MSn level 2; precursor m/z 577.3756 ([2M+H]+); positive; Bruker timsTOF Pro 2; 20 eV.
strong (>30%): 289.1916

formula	C17H24N2O2
fragments	289.1916 C17H25N2O2+
